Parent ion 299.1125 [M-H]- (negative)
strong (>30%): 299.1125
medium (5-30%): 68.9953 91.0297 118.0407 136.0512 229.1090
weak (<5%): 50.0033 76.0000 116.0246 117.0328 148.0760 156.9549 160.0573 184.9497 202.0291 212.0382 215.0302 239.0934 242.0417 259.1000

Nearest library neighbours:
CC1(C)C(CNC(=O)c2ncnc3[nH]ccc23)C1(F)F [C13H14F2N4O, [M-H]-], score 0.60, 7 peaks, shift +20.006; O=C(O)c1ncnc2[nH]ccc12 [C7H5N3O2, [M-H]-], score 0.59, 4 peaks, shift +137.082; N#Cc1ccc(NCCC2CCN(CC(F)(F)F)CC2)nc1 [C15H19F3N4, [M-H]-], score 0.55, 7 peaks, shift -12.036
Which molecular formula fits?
C13H15F3N4O
What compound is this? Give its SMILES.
CC(C)(C)C(NC(=O)c1ccnc2[nH]ncc12)C(F)(F)F
Instrument:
Orbitrap ID-X
Collision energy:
NCE 20/45/60 merged
